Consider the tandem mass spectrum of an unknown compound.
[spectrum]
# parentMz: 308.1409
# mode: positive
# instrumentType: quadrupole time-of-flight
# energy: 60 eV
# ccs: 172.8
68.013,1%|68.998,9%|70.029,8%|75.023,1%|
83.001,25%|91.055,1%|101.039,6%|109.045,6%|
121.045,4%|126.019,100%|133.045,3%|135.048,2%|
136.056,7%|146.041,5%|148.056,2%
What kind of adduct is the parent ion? [M+H]+
Elemental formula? C15H18FN3O3
Putative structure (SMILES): COc1cc(C(=O)NCC(c2cccc(F)c2)N(C)C)on1
